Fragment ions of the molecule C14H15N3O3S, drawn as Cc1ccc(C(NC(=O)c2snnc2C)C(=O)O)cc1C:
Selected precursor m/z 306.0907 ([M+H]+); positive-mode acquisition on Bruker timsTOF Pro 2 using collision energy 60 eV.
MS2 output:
79.055	25
91.055	73	C7H7+
101.018	91	C3H5N2S+
103.055	17	C8H7+
105.071	100	C8H9+
107.086	34	C8H11+
133.066	54	C9H9O+
160.077	65	C10H10NO+
